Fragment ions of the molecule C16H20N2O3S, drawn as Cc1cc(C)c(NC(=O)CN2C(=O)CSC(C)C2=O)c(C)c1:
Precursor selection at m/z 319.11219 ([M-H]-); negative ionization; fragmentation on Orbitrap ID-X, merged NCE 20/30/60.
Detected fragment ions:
Strong (above 30% of base peak): 124.03982,285.12337. Medium (5-30%): 41.99820,96.04524,101.00623,109.01672,110.02448,134.09758,208.07905,217.09719,277.10048,319.11107.
